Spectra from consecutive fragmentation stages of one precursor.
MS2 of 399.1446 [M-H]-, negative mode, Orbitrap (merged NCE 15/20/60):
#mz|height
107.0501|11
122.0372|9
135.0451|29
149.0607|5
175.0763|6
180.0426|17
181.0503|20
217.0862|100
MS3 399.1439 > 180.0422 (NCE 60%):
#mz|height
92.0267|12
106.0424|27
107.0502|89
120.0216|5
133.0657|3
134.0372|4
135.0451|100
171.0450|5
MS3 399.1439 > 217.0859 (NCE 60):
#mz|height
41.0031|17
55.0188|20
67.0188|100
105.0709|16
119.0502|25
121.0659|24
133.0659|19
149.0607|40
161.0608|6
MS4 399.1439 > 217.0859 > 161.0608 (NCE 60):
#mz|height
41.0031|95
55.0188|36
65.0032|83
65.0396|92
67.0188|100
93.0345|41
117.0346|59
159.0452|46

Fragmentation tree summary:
C22H23O7- -(C13H15O3)-> C9H8O4-
C22H23O7- -(C9H10O4)-> C13H13O3- -(C3H4O)-> C10H9O2-
- Which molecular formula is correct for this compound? C22H24O7
- Compound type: Organoheterocyclic compounds / Azaphilones
- Candidate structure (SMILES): CC=CC1=CC2=C(CO1)C(=O)C(C)(OC(=O)c1c(C)cc(O)cc1OC)C(O)C2
- Putative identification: Kasanosin C
